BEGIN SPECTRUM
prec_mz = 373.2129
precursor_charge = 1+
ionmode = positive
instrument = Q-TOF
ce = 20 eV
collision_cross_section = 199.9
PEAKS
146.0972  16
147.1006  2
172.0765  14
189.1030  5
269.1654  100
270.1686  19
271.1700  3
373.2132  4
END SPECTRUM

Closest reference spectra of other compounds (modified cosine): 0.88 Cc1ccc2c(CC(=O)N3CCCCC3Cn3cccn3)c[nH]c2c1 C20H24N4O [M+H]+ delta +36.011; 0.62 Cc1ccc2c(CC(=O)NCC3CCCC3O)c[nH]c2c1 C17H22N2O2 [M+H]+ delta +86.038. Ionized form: [M+H]+. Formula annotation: C21H28N2O4. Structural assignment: CCOC(=O)COC1CCC(NC(=O)c2cc3c(C)c(C)ccc3[nH]2)CC1.
